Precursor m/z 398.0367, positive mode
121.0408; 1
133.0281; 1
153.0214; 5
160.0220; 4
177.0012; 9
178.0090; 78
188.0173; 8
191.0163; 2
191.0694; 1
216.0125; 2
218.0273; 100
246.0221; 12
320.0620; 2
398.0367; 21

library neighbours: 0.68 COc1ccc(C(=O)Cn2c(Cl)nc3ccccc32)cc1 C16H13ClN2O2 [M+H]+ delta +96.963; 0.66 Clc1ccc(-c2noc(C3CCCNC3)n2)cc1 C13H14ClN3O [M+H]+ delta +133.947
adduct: [M+H]+
neutral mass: 397.0288
formula: C19H12ClN3O3S
precursor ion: C19H13ClN3O3S+
smiles: Clc1ccccc1-c1noc(Cc2nc(-c3ccc4c(c3)OCO4)cs2)n1
instrument: Orbitrap ID-X
collision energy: NCE 20/30/60 merged
